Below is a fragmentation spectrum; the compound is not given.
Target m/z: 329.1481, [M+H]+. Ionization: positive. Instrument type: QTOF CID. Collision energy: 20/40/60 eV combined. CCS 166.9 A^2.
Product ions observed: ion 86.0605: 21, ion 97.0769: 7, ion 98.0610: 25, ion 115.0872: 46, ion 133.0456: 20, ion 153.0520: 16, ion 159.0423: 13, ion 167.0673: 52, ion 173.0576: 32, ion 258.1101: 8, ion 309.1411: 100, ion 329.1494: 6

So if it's [M+H]+, the molecule itself is 329.1481 - 1.0073 = 328.1408 Da.
For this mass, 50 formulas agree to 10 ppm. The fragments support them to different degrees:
C16H19F3N2O2 +2.9 ppm, 98%
C16H22F2N2OS -3.9 ppm, 98%
C10H21FN4O7 +4.3 ppm, 92%
C13H26ClFN2O2S +6.3 ppm, 94%
C12H26FN2O3PS +6.8 ppm, 94%
Result: C16H19F3N2O2 (+2.9 ppm, RDBE 7). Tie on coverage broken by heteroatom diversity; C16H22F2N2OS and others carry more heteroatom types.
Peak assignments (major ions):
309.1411 C16H19F2N2O2+, loss of hydrogen fluoride (FH)
258.1101 C13H15F3NO+, loss of C3H5NO
173.0576 C9H8F3+, loss of C7H12N2O2
159.0423 C8H6F3+, loss of C8H14N2O2
115.0872 C5H11N2O+, loss of C11H9F3O
98.0610 C5H8NO+, loss of C11H12F3NO
97.0769 C5H9N2+, loss of C11H11F3O2
86.0605 C4H8NO+, loss of C12H12F3NO
Confirmed: CC(CC(=O)N1CCNC(=O)CC1)c1ccc(C(F)(F)F)cc1 (C16H19F3N2O2).
